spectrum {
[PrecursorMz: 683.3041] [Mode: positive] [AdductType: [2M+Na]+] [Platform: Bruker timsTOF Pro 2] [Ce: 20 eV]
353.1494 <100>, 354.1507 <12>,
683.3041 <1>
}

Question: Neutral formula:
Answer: C18H22N2O4
Question: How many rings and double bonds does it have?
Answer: 9
